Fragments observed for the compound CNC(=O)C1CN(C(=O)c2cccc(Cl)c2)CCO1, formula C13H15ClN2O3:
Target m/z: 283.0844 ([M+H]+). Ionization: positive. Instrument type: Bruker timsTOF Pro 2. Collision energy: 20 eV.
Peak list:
DOMINANT (over 30%) | 138.9949 [C7H4ClO+] 283.0854 [C13H16ClN2O3+]
INTERMEDIATE (5 to 30%) | 86.0604 [C4H8NO+] 224.0480 [C11H11ClNO2+]
MINOR (up to 5%) | 111.0000 [C6H4Cl+] 127.0869 [C6H11N2O+] 182.0369 [C9H9ClNO+]
Collision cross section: 160.7
